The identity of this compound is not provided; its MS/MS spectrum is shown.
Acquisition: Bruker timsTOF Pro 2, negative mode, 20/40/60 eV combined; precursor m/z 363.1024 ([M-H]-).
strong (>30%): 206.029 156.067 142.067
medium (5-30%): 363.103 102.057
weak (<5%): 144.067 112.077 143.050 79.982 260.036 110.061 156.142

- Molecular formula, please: C17H20N2O5S
- Canonical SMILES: c1cccc2cc(S(=O)(=O)NCCC(=O)NC(C)(C)C(=O)O)ccc12
